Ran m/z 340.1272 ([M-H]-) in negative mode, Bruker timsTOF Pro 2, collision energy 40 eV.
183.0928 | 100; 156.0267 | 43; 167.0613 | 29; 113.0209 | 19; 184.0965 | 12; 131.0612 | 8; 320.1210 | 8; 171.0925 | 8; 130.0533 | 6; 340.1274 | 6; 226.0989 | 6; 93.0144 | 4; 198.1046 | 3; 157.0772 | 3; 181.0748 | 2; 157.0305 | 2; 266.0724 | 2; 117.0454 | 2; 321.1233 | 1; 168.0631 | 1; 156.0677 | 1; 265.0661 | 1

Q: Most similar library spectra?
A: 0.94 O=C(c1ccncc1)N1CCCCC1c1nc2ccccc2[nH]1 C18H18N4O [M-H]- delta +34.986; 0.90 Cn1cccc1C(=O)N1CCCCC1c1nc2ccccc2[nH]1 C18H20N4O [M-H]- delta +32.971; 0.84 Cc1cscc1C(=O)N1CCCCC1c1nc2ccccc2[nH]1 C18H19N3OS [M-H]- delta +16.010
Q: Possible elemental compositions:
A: C19H17F2N3O (+1.5 ppm), C19H20FN3S (-5.0 ppm), C18H19N3O4 (-9.0 ppm), C17H25ClNO2P (+9.8 ppm); 56 CHNOPSFCl formulas within 10 ppm
Q: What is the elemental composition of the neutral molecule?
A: C19H17F2N3O
Q: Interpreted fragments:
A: 320.1210 C19H15FN3O-; 183.0928 C12H11N2-; 171.0925 C11H11N2-; 167.0613 C11H7N2-; 156.0267 C7H4F2NO-; 131.0612 C8H7N2-; 130.0533 C8H6N2-; 113.0209 C6H3F2-
Q: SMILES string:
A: O=C(c1ccc(F)c(F)c1)N1CCCCC1c1nc2ccccc2[nH]1
